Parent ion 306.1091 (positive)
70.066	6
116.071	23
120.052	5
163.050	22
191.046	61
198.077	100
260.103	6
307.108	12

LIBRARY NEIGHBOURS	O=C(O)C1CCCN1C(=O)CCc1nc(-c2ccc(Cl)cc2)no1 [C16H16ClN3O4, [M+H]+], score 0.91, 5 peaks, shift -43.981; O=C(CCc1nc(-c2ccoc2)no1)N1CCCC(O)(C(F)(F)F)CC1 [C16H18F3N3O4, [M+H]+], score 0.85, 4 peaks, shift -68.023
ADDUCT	[M+H]+
FORMULA	C14H15N3O5
GROUPS	carboxylic acid; amide; pyrrolidine; furan
SMILES	C(=O)(CCc1nc(-c2ccoc2)no1)N1CCCC1C(=O)O
INSTRUMENT	Bruker timsTOF Pro 2
COLLISION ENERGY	20 eV
CCS	165.6
